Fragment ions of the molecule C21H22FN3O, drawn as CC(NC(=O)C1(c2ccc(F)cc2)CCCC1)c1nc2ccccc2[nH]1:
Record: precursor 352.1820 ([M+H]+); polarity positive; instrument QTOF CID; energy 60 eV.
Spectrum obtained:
low (≤ 5 %): m/z 83.0296 119.0606 [C7H7N2+] 163.0921 [C11H12F+]
mid (5–30 %): m/z 92.0499 [C6H6N+] 145.0765 [C9H9N2+]
high (> 30 %): m/z 109.0451 [C7H6F+]
